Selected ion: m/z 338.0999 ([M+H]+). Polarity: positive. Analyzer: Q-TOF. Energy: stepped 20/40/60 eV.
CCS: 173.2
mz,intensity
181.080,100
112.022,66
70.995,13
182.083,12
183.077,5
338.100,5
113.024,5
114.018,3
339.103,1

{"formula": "C15H19N3O2S2", "smiles": "c1sc(C)nc1CN1CCCC1c1nc(C(=O)OCC)cs1"}
